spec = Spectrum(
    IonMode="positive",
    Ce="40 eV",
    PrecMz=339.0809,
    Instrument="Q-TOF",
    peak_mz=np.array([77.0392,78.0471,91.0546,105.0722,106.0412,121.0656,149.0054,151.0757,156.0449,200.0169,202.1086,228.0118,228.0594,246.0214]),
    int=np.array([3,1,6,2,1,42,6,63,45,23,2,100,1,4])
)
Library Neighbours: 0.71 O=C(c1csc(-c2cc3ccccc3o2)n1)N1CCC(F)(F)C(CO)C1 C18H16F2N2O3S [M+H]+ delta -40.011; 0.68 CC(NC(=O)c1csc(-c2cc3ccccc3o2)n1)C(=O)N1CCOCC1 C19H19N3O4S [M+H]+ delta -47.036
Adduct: [M+H-NH3]+
Formula: C18H17N3O3S
Smiles: NC(=O)C1CCCCN1C(=O)c1csc(-c2cc3ccccc3o2)n1
